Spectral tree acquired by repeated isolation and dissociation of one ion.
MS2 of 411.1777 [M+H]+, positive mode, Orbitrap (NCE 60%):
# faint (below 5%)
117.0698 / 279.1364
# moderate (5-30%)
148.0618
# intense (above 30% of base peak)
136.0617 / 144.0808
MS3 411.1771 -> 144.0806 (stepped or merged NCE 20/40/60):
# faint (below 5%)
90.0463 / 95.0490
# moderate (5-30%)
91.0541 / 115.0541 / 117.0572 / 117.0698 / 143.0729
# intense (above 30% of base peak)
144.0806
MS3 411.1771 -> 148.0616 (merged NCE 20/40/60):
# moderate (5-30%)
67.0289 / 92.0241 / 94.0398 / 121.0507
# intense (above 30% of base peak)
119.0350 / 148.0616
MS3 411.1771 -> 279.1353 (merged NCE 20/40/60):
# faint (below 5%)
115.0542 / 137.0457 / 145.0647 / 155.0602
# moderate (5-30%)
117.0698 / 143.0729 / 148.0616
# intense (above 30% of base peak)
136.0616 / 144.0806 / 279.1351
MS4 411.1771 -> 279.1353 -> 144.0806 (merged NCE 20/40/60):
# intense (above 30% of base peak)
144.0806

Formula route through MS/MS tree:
C20H23N6O4+ -(C10H13N5O4)-> C10H10N+
C20H23N6O4+ -(C14H17NO4)-> C6H6N5+
C20H23N6O4+ -(C5H8O4)-> C15H15N6+ -(C5H5N5)-> C10H10N+
formula	C20H22N6O4
smiles	OCC1OC(n2cnc3c(NCCc4c[nH]c5ccccc45)ncnc32)C(O)C1O
name	A2AR-agonist-1
